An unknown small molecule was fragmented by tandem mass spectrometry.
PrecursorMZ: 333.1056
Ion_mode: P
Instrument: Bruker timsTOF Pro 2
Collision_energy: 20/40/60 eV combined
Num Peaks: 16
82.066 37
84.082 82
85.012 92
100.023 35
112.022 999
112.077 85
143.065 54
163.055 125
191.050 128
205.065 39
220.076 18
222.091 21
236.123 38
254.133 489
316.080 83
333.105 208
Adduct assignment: [M+H]+. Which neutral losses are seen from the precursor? H3N (ammonia) to 316.080. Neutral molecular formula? C12H20N4O3S2. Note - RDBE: 5. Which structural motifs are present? amide; sulfonamide; piperidine; thiazole. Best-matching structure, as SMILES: CN(Cc1scnc1C)C(=O)C1CCN(S(N)(=O)=O)CC1.
